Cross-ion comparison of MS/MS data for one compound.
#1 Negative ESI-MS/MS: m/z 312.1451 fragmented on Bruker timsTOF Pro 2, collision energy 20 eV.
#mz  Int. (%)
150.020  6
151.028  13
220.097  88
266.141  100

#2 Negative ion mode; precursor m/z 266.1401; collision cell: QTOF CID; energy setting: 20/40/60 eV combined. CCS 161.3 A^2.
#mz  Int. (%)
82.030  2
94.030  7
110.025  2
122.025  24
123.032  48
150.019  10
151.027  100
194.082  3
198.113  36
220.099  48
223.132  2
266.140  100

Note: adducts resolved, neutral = 267.1469 from 312.1451 as [M+HCOO]-, 267.1474 from 266.1401 as [M-H]-.
FORMULA	C14H21NO4
FRAGMENTS	from the [M-H]- precursor, 220.099 C12H14NO3-, 198.113 C10H16NO3-, 151.027 C7H5NO3-, 123.032 C6H5NO2-, 122.025 C6H4NO2-
SMILES	CCOC1CC(O)(CNC(=O)c2ccoc2)C1(C)C
